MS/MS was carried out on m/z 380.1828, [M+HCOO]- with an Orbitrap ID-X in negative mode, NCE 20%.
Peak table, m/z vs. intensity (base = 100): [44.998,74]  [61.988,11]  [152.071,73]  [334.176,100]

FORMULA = C17H25N3O4
SMILES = COc1cc(NC(=O)NC2CN(C3CCOCC3)C2)cc(OC)c1
